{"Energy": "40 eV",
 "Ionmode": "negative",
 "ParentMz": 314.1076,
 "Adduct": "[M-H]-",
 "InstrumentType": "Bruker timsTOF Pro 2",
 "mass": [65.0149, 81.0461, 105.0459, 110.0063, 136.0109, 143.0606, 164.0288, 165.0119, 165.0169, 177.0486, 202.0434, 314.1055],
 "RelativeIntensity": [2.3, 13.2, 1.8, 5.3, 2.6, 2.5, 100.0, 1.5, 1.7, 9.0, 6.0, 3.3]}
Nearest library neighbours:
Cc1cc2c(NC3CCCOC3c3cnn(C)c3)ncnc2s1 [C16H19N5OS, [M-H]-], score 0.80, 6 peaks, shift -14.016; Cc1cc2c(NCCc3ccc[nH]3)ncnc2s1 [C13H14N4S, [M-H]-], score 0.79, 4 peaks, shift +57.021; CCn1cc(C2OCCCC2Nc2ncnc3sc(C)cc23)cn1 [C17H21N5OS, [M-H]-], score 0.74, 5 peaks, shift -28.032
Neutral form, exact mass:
315.1154
Candidate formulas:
C15H17N5OS (-1.6 ppm), C14H21NO5S (+2.6 ppm), C15H14FN5O2 (+5.5 ppm); 41 CHNOPSFCl formulas within 10 ppm
Which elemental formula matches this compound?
C15H17N5OS
Note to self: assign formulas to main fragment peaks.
202.0434 C10H8N3S-; 177.0486 C9H9N2S-; 164.0288 C7H6N3S-; 81.0461 C4H5N2-
Lost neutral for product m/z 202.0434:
C5H8N2O
Candidate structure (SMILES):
Cc1cc2c(NC3CCOC3c3nccn3C)ncnc2s1
State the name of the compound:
6-methyl-N-[(2S,3S)-2-(1-methyl-1H-imidazol-2-yl)oxolan-3-yl]thieno[2,3-d]pyrimidin-4-amine
